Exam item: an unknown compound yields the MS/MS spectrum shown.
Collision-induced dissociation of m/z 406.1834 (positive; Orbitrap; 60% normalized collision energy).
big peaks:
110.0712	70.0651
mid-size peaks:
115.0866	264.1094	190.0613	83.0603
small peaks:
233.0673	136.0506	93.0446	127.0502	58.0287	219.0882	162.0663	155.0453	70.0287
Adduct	[M+H]+
Neutral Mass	405.1761
Precursor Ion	C17H24N7O5+
Fragments	264.1094 C11H14N5O3+; 190.0613 C9H8N3O2+; 115.0866 C5H11N2O+; 110.0712 C5H8N3+; 70.0651 C4H8N+
Diagnostic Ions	110.0712 = histidine immonium; 70.0651 = pyrrolinium (proline/pyrrolidine immonium)
Formula	C17H23N7O5
Rdbe	10
Class	Amino acids, peptides, and analogues
Groups	amide; imide; urea; pyrrolidine; imidazole
Smiles	CN1C(=O)CC(C(=O)NC(Cc2cnc[nH]2)C(=O)N2CCCC2C(N)=O)NC1=O
Name	Taltirelin
